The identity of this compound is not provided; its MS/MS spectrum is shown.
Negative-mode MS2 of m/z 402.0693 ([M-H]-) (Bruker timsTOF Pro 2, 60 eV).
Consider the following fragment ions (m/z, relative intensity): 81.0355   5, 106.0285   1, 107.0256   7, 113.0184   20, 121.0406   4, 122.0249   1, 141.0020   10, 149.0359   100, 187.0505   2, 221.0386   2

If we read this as [M-H]-, the neutral should be 402.0693 + 1.0073 = 403.0766 Da.
Of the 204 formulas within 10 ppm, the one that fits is C19H18ClN3O3S (+2.1 ppm, RDBE 12).
Annotated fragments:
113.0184 C4H5N2S-, loss of C15H12ClNO3
81.0355 C5H5O-, loss of C14H12ClN3O2S
Which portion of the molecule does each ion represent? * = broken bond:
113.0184 *Cc1csc(N*)n1
81.0355 *c1ccoc1C
The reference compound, Cc1occc1C(=O)Nc1nc(CC(=O)NC(C)c2ccc(Cl)cc2)cs1, has the formula C19H18ClN3O3S.
